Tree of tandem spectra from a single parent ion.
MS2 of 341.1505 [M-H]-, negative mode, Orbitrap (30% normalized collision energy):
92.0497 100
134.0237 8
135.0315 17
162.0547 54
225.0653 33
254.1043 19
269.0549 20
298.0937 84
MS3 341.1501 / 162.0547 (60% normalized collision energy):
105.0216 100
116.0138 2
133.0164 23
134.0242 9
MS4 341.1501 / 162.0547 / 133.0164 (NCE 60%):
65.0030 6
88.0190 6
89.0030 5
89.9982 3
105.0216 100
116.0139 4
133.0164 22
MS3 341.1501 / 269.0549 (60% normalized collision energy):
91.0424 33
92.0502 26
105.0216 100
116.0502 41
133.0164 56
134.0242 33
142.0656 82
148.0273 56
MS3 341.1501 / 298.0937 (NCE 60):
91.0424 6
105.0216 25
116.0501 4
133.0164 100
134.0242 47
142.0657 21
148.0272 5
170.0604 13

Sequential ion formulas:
C19H21N2O4-, minus C5H12 gives C14H9N2O4-
C19H21N2O4-, minus C3H7 gives C16H14N2O4-
- Formula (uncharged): C19H22N2O4
- Structure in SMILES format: CCOc1cc(C=NNc2ccccc2C(=O)O)ccc1OC(C)C
